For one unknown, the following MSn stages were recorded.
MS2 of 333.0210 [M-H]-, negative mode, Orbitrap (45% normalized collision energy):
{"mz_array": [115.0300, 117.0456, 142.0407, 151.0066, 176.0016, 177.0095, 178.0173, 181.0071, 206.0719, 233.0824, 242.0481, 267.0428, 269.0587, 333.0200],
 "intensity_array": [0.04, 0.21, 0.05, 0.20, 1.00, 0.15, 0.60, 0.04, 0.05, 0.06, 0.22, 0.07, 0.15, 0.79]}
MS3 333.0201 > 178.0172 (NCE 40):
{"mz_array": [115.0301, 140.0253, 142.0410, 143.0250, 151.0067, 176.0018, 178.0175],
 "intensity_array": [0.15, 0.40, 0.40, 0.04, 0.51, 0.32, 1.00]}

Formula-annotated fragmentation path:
C14H10ClN4O2S- -(C6H5NO2S)-> C8H5ClN3-
FORMULA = C14H11ClN4O2S
SMILES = Nc1ccc(S(=O)(=O)Nc2cnc3c(Cl)cccc3n2)cc1
NAME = Chlorsulfaquinoxaline
